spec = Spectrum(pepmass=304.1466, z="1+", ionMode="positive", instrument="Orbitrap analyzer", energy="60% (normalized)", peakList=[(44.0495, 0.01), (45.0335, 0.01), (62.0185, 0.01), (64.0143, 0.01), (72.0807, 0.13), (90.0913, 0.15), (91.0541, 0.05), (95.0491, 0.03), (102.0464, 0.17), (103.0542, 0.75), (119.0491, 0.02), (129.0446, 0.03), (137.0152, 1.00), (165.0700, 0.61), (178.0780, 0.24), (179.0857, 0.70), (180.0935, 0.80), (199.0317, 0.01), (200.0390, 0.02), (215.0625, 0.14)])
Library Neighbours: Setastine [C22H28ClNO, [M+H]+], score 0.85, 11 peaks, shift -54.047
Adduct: [M+H]+
Neutral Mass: 303.1390
Candidate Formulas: C18H22ClNO (+1.1 ppm), C16H21N3OS (-4.0 ppm), C8H23ClFN7S (-4.9 ppm); 14 CHNOPSFCl formulas within 5 ppm
Formula: C18H22ClNO
Fragments: 180.0935 C14H12+; 179.0857 C14H11+; 165.0700 C13H9+; 137.0152 C8H6Cl+; 103.0542 C8H7+
Class: Benzenoids > Benzene and substituted derivatives > Diphenylmethanes
Smiles: CN(C)CCOC(C)(c1ccccc1)c1ccc(Cl)cc1
Name: Chlorphenoxamine
